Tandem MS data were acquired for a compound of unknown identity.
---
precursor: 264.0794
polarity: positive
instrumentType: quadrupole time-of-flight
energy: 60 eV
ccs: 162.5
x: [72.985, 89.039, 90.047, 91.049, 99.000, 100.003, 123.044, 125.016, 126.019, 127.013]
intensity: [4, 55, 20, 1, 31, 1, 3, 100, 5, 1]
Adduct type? [M+H]+
Neutral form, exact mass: 263.0713
State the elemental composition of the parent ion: C14H15ClNO2+
MS2 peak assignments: 125.016 C7H6Cl+, 90.047 C7H6+, 89.039 C7H5+
Interpret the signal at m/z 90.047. C7H6+
Loss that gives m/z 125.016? C7H9NO2
Signature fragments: 125.016 = chlorobenzyl
Empirical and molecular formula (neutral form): C14H14ClNO2
What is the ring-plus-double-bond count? 8
Structural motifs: amide, benzene ring, furan, aryl chloride
Inferred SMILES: C(NC(=O)c1oc(C)cc1C)c1ccc(Cl)cc1
